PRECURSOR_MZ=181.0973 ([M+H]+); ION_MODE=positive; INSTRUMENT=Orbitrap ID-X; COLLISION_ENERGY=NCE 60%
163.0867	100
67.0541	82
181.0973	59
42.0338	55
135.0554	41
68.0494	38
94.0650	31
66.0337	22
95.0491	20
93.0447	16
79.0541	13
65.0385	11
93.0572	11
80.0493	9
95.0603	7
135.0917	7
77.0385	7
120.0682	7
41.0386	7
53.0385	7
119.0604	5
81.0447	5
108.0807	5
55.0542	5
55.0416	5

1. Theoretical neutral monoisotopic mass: 180.0899
2. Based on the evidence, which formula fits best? C9H12N2O2
3. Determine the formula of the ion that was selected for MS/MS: C9H13N2O2+
4. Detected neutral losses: H2O (water) to 163.0867
5. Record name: 1-METHYL-4,5,6,7-TETRAHYDRO-1H-INDAZOLE-3-CARBOXYLIC ACID
6. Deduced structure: Cn1nc(C(=O)O)c2c1CCCC2
